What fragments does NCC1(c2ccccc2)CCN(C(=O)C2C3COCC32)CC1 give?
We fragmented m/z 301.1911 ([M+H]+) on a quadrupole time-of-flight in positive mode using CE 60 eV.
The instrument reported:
82.0660 15
83.0499 97
83.0737 14
91.0547 100
103.0550 16
105.0709 57
115.0547 41
116.0627 12
117.0708 73
128.0622 51
129.0704 67
130.0661 31
132.0818 51
145.1014 54
146.0980 23
174.1282 47
